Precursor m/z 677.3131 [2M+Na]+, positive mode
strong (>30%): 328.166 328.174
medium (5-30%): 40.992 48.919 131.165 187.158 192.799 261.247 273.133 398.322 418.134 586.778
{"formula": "C15H25N3O3S", "precursor_ion": "C30H50N6NaO6S2+", "instrument": "Bruker timsTOF Pro 2", "collision_energy": "20 eV", "ccs": "236.6"}
